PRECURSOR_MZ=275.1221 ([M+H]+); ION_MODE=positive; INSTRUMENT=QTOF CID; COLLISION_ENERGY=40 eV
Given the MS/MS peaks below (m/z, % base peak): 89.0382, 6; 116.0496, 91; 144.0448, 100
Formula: C15H18N2OS
Name: 4-(2,2-dimethylthiomorpholine-4-carbonyl)-1H-indole
Smiles: CC1(C)CN(C(=O)c2cccc3[nH]ccc23)CCS1
